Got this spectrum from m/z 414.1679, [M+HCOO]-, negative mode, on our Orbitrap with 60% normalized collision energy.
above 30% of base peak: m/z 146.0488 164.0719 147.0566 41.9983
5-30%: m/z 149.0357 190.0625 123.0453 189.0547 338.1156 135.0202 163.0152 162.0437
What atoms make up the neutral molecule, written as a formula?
C20H23N3O4
Propose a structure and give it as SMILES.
COc1cc(C)c(C(C)NC(=O)c2ccc3[nH]c(=O)n(C)c3c2)cc1OC
